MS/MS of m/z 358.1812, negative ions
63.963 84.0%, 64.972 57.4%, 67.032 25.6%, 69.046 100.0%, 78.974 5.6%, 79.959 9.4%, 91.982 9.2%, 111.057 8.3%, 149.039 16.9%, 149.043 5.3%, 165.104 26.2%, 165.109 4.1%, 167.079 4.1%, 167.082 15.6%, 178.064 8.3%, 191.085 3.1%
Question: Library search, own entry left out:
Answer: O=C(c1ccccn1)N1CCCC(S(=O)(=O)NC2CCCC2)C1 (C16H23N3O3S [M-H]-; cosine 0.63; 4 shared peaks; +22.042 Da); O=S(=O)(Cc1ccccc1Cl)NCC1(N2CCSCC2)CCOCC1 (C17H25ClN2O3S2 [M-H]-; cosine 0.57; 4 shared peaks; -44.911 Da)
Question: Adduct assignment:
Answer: [M-H]-
Question: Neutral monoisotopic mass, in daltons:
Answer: 359.1879
Question: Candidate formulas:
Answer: C16H29N3O4S (+1.7 ppm), C17H25N7S (-2.1 ppm), C19H28F3NS (-2.7 ppm), C12H29N3O9 (-5.3 ppm); 49 CHNOPSFCl formulas within 10 ppm
Question: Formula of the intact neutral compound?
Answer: C16H29N3O4S
Question: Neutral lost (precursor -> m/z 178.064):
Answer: C11H16O2
Question: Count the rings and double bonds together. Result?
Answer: 4
Question: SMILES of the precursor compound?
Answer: CN(C1CCCCC1)S(=O)(=O)N1CCN(CC2(C(=O)O)CC2)CC1
Question: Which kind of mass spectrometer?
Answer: Bruker timsTOF Pro 2
Question: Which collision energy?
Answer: 60 eV
Question: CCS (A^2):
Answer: 182.9
